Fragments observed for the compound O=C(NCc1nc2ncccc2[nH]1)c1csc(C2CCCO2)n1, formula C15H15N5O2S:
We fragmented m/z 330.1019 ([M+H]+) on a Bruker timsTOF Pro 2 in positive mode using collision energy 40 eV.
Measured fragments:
Ion m/z, I(rel), Ion
71.050, 4, C4H7O+
78.035, 2, 
103.030, 2, C6H3N2+
105.045, 7, 
132.056, 100, C7H6N3+
182.028, 59, C8H8NO2S+
199.055, 3, C8H11N2O2S+
200.039, 3, 
330.103, 2, C15H16N5O2S+
